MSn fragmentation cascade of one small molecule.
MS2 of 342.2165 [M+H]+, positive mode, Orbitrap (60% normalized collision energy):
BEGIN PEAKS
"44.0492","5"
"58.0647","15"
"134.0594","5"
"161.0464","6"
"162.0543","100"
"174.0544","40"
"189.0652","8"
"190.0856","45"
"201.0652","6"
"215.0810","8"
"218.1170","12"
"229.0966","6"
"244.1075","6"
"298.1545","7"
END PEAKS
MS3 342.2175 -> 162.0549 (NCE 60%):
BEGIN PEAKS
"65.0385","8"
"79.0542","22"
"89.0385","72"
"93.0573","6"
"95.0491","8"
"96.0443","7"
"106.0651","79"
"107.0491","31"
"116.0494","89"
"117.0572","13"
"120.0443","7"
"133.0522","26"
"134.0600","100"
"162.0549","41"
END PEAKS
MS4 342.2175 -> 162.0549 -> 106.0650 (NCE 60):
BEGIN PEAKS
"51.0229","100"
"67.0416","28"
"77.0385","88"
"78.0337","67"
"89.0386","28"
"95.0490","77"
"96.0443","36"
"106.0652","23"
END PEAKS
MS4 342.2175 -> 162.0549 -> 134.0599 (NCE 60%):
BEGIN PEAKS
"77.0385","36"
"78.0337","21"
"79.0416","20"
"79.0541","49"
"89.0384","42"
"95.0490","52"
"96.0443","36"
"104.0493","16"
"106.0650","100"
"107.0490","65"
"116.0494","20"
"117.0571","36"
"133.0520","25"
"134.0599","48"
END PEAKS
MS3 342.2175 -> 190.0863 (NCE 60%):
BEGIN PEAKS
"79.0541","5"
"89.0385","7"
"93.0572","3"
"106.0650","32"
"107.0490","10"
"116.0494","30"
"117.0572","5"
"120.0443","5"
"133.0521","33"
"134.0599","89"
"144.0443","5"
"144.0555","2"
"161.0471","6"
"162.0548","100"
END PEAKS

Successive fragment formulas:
C20H28N3O2+ -(C9H16N2)-> C11H12NO2+
FORMULA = C20H27N3O2
SMILES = CCOc1cc2nccc(N3CC4CN(C)CC4C3)c2cc1OCC
